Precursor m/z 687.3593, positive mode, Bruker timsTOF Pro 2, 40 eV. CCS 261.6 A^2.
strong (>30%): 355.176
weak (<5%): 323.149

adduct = [2M+Na]+
neutral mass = 332.1848
formula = C17H24N4O3
